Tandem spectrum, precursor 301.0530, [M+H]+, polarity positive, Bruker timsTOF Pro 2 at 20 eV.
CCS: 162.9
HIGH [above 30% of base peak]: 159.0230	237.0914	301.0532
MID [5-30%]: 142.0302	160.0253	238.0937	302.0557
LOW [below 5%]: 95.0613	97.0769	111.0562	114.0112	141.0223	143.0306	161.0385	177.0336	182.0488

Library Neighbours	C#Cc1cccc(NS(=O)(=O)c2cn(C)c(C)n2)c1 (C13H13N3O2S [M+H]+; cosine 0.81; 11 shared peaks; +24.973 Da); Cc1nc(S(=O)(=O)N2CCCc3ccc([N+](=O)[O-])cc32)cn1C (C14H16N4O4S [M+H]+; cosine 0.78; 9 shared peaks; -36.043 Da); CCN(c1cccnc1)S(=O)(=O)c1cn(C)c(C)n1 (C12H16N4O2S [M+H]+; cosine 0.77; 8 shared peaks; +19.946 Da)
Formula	C11H13ClN4O2S
Precursor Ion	C11H14ClN4O2S+
Fragments	159.0230 C5H7N2O2S+; 114.0112 C5H5ClN+; 97.0769 C5H9N2+
Rdbe	7
Smiles	Cc1nc(S(=O)(=O)N(C)c2ccc(Cl)cn2)cn1C
